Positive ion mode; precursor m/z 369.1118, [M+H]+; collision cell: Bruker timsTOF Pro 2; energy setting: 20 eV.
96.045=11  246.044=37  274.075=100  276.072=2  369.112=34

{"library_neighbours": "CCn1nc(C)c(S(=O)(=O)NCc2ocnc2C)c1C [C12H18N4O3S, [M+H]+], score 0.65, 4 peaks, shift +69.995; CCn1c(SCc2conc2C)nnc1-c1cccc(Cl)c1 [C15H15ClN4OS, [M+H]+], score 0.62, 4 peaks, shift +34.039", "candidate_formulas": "C10H19ClFN8O2P (+1.1 ppm), C19H17ClN4O2 (+1.4 ppm), C17H16N6O2S (-2.8 ppm), C25H17FS (+2.8 ppm), C14H18Cl2N8 (+3.7 ppm); 138 CHNOPSFCl formulas within 10 ppm", "formula": "C19H17ClN4O2", "fragments": "274.075 C14H13ClN3O+; 246.044 C12H9ClN3O+; 96.045 C5H6NO+", "smiles": "CCN(C(=O)C1CC(=O)N(c2ccc(C#N)c(Cl)c2)C1)c1ccncc1", "name": "1-(3-chloro-4-cyanophenyl)-N-ethyl-5-oxo-N-(pyridin-4-yl)pyrrolidine-3-carboxamide"}
